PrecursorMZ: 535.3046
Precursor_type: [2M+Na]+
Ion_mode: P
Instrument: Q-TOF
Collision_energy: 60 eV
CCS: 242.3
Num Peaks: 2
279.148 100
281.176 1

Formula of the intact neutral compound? C16H20N2O
